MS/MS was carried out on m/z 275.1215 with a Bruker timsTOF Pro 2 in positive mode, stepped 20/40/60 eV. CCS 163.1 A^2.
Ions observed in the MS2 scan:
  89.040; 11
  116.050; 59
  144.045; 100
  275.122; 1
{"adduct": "[M+H]+", "formula": "C15H18N2OS", "smiles": "CC1SCCN(C(=O)c2ccc3[nH]ccc3c2)C1C"}
